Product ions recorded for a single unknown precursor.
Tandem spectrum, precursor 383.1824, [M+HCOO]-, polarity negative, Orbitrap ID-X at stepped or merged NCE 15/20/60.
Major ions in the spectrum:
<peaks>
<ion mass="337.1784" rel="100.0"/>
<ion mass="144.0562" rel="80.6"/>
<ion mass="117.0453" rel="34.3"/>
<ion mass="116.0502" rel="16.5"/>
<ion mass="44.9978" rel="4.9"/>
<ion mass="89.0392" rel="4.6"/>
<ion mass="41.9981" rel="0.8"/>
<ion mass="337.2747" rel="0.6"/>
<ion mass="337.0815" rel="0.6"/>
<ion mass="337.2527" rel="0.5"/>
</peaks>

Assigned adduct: [M+HCOO]-. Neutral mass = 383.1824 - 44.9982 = 338.1842 Da.
We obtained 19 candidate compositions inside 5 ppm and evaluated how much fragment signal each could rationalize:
C14H27FN2O6 -3.3 ppm, 43%
C18H22N6O -3.9 ppm, 99%
C20H25F3O -4.6 ppm, 45%
C15H31O6P -4.8 ppm, 43%
Unlike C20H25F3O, C18H22N6O can explain m/z 144.0562, namely as C8H6N3-.
Final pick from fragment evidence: C18H22N6O, at -3.9 ppm, RDBE 11.
Subformula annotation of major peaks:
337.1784 C18H21N6O-, loss of formic acid from the adduct (CH2O2)
144.0562 C8H6N3-, loss of C11H17N3O3
117.0453 C7H5N2-, loss of C12H18N4O3
Substructures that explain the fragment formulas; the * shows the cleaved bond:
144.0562 *n1cc(-c2ccccc2)nn1
Hence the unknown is CC(C)c1cc(C(=O)NCCn2cc(-c3ccccc3)nn2)n(C)n1, corresponding to C18H22N6O.
